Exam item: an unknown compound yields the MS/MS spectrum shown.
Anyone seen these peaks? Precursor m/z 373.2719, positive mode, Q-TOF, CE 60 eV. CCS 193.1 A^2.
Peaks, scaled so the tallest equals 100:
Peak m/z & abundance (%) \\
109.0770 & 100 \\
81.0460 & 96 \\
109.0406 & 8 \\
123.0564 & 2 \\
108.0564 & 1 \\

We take [M+H]+, so the intact neutral weighs 373.2719 - 1.0073 = 372.2646 Da.
18 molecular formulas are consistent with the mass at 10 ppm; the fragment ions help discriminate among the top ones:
C17H33FN6O2 -0.7 ppm, 100%
C18H37N4O2P -2.1 ppm, 100%
C20H32N6O +2.3 ppm, 100%
Parsimony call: C20H32N6O (+2.3 ppm, RDBE 8) beats C17H33FN6O2, which covers the fragments equally but needs more heteroatom kinds.
Consistent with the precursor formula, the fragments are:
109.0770 C6H9N2+, loss of C14H24N4O
109.0406 C5H5N2O+, loss of C15H28N4
81.0460 C4H5N2+, loss of C16H28N4O
ID: CCC(C)n1nc(C(=O)N2CCCN(Cc3cnn(CC)c3)CC2)cc1C  FORMULA: C20H32N6O
Can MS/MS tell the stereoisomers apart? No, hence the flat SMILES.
